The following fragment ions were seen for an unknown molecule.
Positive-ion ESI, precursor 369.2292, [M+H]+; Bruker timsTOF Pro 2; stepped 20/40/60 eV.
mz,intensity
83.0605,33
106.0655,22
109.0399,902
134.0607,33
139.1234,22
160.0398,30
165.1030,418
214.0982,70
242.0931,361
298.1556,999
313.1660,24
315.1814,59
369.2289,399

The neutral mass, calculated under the [M+H]+ assumption, is 369.2292 - 1.0073 = 368.2219 Da.
Mass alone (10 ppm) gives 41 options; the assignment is C21H28N4O2, error +1.9 ppm, RDBE 10.
What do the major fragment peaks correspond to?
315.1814 C17H23N4O2+, loss of C4H6
298.1556 C17H20N3O2+, loss of C4H9N
242.0931 C13H12N3O2+, loss of C8H17N
214.0982 C12H12N3O+, loss of C9H17NO
165.1030 C9H13N2O+, loss of C12H16N2O
134.0607 C8H8NO+, loss of C13H21N3O
109.0399 C5H5N2O+, loss of C16H24N2O
So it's CCC(C)n1ncc(C(=O)Nc2cc(C(=O)NCC3CC3)ccc2C)c1C, which fits C21H28N4O2.
